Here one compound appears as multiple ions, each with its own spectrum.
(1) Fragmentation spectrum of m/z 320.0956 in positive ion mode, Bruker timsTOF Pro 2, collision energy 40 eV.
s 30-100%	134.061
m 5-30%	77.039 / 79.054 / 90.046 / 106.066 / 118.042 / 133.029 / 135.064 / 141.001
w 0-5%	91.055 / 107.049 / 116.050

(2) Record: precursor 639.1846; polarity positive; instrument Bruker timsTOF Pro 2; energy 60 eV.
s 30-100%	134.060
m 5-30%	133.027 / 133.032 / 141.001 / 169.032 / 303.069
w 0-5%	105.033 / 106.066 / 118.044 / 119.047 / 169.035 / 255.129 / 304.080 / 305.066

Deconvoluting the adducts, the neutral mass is 319.0883 from 320.0956 as [M+H]+, 319.0887 from 639.1846 as [2M+H]+.
Molecular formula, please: C16H17NO4S. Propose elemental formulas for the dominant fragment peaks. from the [2M+H]+ precursor, 303.069 C16H15O4S+; 169.032 C8H9O2S+; 141.001 C6H5O2S+; 134.060 C8H8NO+; 106.066 C7H8N+. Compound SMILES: CCOc1ccc(S(=O)(=O)Cc2cccc(C(N)=O)c2)cc1.
